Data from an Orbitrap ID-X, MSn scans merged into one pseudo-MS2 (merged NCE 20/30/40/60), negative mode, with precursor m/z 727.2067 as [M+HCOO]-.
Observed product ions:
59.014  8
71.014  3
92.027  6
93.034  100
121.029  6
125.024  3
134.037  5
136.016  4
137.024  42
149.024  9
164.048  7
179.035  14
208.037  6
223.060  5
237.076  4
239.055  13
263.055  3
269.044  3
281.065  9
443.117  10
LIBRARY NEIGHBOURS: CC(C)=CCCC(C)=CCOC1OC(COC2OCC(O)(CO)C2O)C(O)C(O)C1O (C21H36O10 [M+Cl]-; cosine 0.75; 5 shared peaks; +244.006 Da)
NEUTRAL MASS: 682.2109
FORMULA: C31H38O17
CLASS: Phenylpropanoids and polyketides > Cinnamic acids and derivatives > Hydroxycinnamic acids and derivatives
NAME: Tenuifoliside A
SMILES: COc1cc(C=CC(=O)OC2C(O)C(CO)OC2(CO)OC2OC(COC(=O)c3ccc(O)cc3)C(O)C(O)C2O)cc(OC)c1OC
